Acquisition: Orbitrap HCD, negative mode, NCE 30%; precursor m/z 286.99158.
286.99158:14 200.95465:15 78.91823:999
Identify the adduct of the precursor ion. [M-H]-
Mass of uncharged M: 287.9997
Empirical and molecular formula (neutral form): C11H13BrO4
Major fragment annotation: 78.91823 Br-
How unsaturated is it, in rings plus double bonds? 5
Record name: 3-bromo-5-methoxy-4-propoxybenzoic acid
Structural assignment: CCCOc1c(Br)cc(C(=O)O)cc1OC
